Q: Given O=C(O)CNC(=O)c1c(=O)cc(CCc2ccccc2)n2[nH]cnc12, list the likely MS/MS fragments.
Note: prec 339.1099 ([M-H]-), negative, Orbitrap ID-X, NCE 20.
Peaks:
100.004 (12, C3H2NO3-), 238.098 (13, C14H12N3O-), 295.119 (100, C16H15N4O2-), 339.109 (10, C17H15N4O4-)
